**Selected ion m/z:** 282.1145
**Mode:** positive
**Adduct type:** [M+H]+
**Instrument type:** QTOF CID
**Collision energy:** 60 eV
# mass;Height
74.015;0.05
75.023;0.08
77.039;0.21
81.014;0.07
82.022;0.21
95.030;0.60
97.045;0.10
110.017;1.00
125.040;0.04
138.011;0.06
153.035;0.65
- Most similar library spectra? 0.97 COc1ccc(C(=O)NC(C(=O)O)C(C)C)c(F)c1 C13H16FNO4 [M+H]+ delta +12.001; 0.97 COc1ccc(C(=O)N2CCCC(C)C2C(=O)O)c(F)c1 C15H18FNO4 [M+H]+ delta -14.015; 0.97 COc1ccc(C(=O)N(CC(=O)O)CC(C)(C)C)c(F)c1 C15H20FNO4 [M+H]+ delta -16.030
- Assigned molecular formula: C14H16FNO4
- Loss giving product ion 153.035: C6H11NO2
- Structure, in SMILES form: COc1ccc(C(=O)N(CC(=O)O)CC2CC2)c(F)c1
